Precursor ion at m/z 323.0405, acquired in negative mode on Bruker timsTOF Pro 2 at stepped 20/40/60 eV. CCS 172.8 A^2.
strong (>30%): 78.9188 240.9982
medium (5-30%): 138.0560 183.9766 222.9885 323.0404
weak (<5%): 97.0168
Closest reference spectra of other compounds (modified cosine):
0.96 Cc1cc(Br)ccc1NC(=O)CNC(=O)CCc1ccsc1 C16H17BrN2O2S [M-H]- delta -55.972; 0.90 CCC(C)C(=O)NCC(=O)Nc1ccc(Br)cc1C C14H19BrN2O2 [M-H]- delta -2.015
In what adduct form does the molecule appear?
[M-H]-
Molecular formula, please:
C14H17BrN2O2
Which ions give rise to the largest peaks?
240.9982 C9H10BrN2O-, 222.9885 C9H8BrN2-, 183.9766 C7H7BrN-, 138.0560 C7H8NO2-, 78.9188 Br-
Loss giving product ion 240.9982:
C5H6O
Resolved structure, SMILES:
C=CCCC(=O)NCC(=O)Nc1ccc(Br)cc1C
